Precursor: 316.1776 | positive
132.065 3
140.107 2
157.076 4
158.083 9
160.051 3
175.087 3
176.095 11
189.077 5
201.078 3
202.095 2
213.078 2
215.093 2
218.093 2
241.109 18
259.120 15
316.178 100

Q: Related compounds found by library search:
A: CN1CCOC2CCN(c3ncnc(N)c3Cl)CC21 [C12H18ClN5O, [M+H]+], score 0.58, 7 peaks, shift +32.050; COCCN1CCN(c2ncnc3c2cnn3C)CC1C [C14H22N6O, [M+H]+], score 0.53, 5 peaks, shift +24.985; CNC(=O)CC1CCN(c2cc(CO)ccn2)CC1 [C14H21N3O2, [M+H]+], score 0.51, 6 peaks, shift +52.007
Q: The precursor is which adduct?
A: [M+H]+
Q: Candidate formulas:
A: C16H21N5O2 (+2.5 ppm), C16H29NOS2 (+4.0 ppm), C13H25N5O2S (-8.2 ppm), C11H19F2N9 (-9.0 ppm); 23 CHNOPSFCl formulas within 10 ppm
Q: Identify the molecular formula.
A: C16H21N5O2
Q: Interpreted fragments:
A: 259.120 C13H15N4O2+; 241.109 C13H13N4O+; 189.077 C9H9N4O+; 158.083 C10H10N2+; 157.076 C10H9N2+
Q: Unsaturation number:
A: 9
Q: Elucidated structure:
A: Cc1noc(-c2cccnc2N2CCC3OCCN(C)C3C2)n1
Q: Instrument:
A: Bruker timsTOF Pro 2
Q: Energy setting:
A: stepped 20/40/60 eV
Q: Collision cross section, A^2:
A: 174.5
